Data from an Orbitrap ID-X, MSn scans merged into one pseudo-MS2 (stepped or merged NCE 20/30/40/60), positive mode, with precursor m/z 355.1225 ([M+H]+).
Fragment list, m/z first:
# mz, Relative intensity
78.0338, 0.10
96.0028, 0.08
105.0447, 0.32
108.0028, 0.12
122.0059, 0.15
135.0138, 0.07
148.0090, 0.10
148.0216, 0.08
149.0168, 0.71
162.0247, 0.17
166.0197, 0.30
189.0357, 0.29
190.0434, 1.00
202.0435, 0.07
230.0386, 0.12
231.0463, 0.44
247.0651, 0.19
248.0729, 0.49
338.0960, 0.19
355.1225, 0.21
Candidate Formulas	C19H24Cl2O2 (-0.3 ppm), C18H18N4O2S (+0.5 ppm), C13H21F3N4S2 (-2.1 ppm), C15H25ClFO4P (-3.0 ppm), C13H18F4N4OS (+4.2 ppm); 48 CHNOPSFCl formulas within 5 ppm
Formula	C18H18N4O2S
Fragments	338.0960 C18H16N3O2S+; 247.0651 C11H11N4OS+; 190.0434 C9H8N3S+
Groups	amide; thioether; benzene ring
Name	A2ti-2
Smiles	Cc1ccccc1OCc1nnc(SCC(N)=O)n1-c1ccccc1
